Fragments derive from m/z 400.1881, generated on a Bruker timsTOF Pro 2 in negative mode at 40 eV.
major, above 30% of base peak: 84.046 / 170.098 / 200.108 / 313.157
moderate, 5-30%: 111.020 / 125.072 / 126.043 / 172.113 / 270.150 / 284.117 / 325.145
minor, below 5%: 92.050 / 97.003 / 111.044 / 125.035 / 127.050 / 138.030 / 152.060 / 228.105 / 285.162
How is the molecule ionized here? [M+HCOO]-. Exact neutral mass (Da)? 355.1896. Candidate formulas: C20H25N3O3 (+0.9 ppm), C13H25N9OS (-1.1 ppm), C11H30N7O2PS (-5.7 ppm), C16H21N9O (+8.4 ppm); 43 CHNOPSFCl formulas within 10 ppm. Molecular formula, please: C20H25N3O3. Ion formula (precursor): C21H26N3O5-. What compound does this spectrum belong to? 1-{1,3-dihydrospiro[indene-2,4'-oxan]-3-yl}-3-(5-ethyl-3-methyl-1,2-oxazol-4-yl)urea. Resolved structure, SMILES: CCc1onc(C)c1NC(=O)NC1c2ccccc2CC12CCOCC2.
